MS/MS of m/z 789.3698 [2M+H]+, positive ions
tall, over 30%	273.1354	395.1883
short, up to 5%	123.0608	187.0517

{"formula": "C22H23FN4O2", "rdbe": "13", "groups": "amide; tertiary amine; benzene ring; piperazine; aryl fluoride", "smiles": "Cc1nnc(-c2cccc(C(=O)N3CCN(C(C)c4cccc(F)c4)CC3)c2)o1", "instrument": "Bruker timsTOF Pro 2", "collision_energy": "40 eV", "ccs": "283.2"}
